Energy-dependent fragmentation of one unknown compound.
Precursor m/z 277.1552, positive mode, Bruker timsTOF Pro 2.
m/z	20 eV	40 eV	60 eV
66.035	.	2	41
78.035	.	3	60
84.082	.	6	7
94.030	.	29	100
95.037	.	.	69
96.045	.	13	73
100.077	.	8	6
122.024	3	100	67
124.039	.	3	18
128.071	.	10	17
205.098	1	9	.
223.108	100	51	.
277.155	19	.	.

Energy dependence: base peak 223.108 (C11H15N2O3+) at low CE -> 94.030 (C5H4NO+) at high CE.
Ion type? [M+H]+. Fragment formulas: 223.108 C11H15N2O3+, 128.071 C6H10NO2+, 124.039 C6H6NO2+, 122.024 C6H4NO2+, 96.045 C5H6NO+, 95.037 C5H5NO+, 94.030 C5H4NO+, 78.035 C5H4N+. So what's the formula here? C15H20N2O3. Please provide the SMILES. O=C(c1ccnc(OC2CCC2)c1)N1CCC(CO)C1.
